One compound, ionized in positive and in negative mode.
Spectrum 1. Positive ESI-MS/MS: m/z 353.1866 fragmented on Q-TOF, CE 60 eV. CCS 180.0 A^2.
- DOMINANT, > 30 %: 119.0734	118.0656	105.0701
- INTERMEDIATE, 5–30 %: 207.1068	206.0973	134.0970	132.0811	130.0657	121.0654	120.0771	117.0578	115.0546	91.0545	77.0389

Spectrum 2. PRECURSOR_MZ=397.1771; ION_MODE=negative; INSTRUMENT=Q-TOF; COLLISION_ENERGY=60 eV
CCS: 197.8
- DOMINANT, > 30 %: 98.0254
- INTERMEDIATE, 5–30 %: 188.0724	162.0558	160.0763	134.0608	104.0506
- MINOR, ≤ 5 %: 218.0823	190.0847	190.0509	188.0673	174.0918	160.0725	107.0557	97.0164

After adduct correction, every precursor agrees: 352.1793 from 353.1866 as [M+H]+; 352.1789 from 397.1771 as [M+HCOO]-.
1. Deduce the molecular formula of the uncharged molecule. C21H24N2O3
2. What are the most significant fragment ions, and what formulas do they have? from the [M+HCOO]- precursor, 188.0724 C11H10NO2-, 160.0763 C10H10NO-, 134.0608 C8H8NO-, 104.0506 C7H6N-, 98.0254 C4H4NO2-
3. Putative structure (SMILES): CCc1ccccc1N1CC(C(=O)NCc2cccc(CO)c2)CC1=O
4. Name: 1-(2-ethylphenyl)-N-{[3-(hydroxymethyl)phenyl]methyl}-5-oxopyrrolidine-3-carboxamide
